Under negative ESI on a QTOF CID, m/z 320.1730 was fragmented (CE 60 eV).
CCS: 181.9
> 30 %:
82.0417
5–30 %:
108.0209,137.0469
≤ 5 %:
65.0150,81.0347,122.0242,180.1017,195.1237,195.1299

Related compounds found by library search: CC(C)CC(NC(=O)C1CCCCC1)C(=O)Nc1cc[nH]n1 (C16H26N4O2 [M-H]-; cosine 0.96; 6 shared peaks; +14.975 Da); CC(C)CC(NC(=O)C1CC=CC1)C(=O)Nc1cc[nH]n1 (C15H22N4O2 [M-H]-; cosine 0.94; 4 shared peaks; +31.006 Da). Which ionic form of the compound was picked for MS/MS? [M-H]-. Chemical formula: C15H23N5O3. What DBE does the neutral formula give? 7. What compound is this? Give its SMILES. CC(C)CC(NC(=O)C1CCC(=O)N1C)C(=O)Nc1cc[nH]n1.
